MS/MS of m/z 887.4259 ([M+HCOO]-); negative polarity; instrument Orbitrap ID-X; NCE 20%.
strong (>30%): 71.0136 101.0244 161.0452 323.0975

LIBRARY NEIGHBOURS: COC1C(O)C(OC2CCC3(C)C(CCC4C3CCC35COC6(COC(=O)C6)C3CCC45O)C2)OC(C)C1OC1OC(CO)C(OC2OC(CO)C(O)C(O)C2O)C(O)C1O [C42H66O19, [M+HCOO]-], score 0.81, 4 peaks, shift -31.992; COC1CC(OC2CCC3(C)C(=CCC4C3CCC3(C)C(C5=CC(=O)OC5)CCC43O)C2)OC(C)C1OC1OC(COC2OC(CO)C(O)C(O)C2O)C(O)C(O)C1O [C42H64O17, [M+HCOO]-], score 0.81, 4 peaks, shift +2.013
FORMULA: C42H66O17
CLASS: Steroids and steroid derivatives / Steroid lactones
NP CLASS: Terpenoids / Steroids / Cardenolides
SMILES: COC1CC(OC2CCC3(C)C(CCC4C3CCC3(C)C(C5=CC(=O)OC5)CCC43O)C2)OC(C)C1OC1OC(COC2OC(CO)C(O)C(O)C2O)C(O)C(O)C1O
NAME: Echujin
